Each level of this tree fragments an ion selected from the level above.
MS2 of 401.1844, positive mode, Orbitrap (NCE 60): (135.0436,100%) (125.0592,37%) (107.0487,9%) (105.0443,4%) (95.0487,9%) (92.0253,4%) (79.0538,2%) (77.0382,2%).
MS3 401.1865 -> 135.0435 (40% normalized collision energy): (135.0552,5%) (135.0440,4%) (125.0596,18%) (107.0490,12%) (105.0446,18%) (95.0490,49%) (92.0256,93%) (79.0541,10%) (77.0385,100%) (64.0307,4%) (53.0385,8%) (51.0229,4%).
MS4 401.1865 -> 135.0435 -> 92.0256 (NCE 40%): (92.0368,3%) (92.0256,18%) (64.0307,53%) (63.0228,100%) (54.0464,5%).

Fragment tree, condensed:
C25H25N2O3+ -(C17H18N2O)-> C8H7O2+ -(C2H3O)-> C6H4O+
adduct	[M+H]+
formula	C25H24N2O3
smiles	COc1ccc(C(CNC(=O)c2cccc(OC)c2)c2c[nH]c3ccccc23)cc1
name	N-[2-(1H-indol-3-yl)-2-(4-methoxyphenyl)ethyl]-3-methoxybenzamide
